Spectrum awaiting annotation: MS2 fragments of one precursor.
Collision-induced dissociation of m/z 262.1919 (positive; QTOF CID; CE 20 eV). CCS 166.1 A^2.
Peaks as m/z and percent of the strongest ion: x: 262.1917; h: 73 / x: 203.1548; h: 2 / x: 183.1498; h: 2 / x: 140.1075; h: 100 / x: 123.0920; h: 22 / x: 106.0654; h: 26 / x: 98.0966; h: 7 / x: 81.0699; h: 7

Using [M+H]+, the arithmetic 262.1919 - 1.0073 gives 261.1846 Da for M.
5 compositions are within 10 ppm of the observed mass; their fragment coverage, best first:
C15H23N3O +2.0 ppm, 100%
C12H24FN3O2 -2.4 ppm, 70%
C13H28NO2P -4.4 ppm, 69%
C8H20FN9 +7.9 ppm, 23%
Assigned: C15H23N3O; ppm error +2.0; rings + double bonds 6.
My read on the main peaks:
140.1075 C8H14NO+, loss of C7H10N2
123.0920 C7H11N2+, loss of C8H13NO
106.0654 C7H8N+, loss of C8H16N2O
98.0966 C6H12N+, loss of C9H12N2O
81.0699 C6H9+, loss of C9H15N3O
Product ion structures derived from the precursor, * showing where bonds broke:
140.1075 *C1CCC(NC(C)=O)CC1
123.0920 *NC(C)c1ccccn1
106.0654 *C(C)c1ccccn1
81.0699 *C1CCC(*)CC1
The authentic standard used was N-(4-{[1-(pyridin-2-yl)ethyl]amino}cyclohexyl)acetamide, C15H23N3O, SMILES O=C(C)NC1CCC(NC(C)c2ccccn2)CC1.
